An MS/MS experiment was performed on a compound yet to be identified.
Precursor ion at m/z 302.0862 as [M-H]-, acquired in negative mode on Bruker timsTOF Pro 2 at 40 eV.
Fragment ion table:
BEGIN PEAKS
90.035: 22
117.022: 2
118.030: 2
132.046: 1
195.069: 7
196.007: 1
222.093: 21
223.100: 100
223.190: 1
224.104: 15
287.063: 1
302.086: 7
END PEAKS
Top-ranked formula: C16H17NO3S. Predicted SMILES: CCc1ccc(C(=O)Nc2cccc(S(C)(=O)=O)c2)cc1.
